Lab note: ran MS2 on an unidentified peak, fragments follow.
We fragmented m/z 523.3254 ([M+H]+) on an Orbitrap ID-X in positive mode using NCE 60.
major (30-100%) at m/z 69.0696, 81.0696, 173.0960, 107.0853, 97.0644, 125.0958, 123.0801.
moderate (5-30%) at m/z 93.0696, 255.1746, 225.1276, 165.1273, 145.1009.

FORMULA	C29H46O8
SMILES	CC(=O)OC1CC2C(=O)C=C3C(CCC4(C)C(C(C)(O)C(O)CCC(C)(C)O)CCC34O)C2(C)CC1O
NAME	3-O-Acetyl-20-hydroxyecdysone
